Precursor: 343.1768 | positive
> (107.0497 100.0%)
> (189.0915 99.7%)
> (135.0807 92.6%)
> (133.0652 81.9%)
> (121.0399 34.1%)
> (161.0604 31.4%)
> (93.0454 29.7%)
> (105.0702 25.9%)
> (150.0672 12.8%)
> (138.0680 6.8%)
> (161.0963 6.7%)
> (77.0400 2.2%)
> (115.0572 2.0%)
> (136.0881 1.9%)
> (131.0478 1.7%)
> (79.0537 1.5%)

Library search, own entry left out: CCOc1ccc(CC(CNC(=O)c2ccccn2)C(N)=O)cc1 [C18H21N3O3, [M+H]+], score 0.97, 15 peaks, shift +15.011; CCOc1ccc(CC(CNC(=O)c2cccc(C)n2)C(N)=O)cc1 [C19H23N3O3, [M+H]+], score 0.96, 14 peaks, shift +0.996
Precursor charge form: [M+H]+
Which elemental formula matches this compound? C18H22N4O3
What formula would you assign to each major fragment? 189.0915 C12H13O2+; 161.0604 C10H9O2+; 135.0807 C9H11O+; 133.0652 C9H9O+; 121.0399 C6H5N2O+; 107.0497 C7H7O+; 105.0702 C8H9+; 93.0454 C5H5N2+
Seeing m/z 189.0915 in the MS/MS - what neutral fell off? C6H10N4O
Do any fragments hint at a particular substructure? 107.0497 = hydroxybenzyl; 77.0400 = phenyl
Inferred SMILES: Cc1cnc(C(=O)NCC(Cc2ccc(OCC)cc2)C(N)=O)cn1
Instrument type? Bruker timsTOF Pro 2
CE: 40 eV
Collision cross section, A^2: 186.4
